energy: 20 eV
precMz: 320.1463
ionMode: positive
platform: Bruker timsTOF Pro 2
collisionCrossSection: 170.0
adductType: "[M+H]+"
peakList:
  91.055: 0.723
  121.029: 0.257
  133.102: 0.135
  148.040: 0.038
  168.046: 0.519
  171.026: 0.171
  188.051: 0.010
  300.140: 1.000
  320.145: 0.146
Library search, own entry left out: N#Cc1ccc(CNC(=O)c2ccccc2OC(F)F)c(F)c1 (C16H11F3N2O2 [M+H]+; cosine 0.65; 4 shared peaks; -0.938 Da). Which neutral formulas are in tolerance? C18H19F2NO2 (+2.0 ppm), C8H20F3N7OS (-3.7 ppm), C12H21F4NO4 (-5.2 ppm); 39 CHNOPSFCl formulas within 10 ppm. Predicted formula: C18H19F2NO2. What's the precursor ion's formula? C18H20F2NO2+. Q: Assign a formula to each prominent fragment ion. 300.140 C18H19FNO2+, 171.026 C8H5F2O2+, 168.046 C8H7FNO2+, 148.040 C8H6NO2+, 121.029 C7H5O2+, 91.055 C7H7+. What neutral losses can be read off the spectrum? FH (hydrogen fluoride) to 300.140. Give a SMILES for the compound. CCC(CNC(=O)c1ccccc1OC(F)F)c1ccccc1.
